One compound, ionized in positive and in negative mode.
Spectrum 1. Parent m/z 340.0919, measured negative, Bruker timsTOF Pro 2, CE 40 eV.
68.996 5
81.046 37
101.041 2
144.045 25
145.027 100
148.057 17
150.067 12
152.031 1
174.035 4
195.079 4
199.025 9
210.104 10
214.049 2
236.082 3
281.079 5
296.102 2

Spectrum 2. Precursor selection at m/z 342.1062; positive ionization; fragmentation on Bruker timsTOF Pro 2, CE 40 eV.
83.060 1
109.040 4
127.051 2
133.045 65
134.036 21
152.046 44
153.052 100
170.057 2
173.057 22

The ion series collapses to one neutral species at 341.0992 from 340.0919 as [M-H]-; 341.0989 from 342.1062 as [M+H]+.
1. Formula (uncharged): C15H14F3N3O3
2. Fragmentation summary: from the [M-H]- precursor, 150.067 C7H8N3O-, 148.057 C9H7FN-, 145.027 C7H4F3-, 144.045 C9H6NO-, 81.046 C4H5N2-
3. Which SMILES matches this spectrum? CC(NC(=O)c1c(C(=O)O)cnn1C)c1ccccc1C(F)(F)F
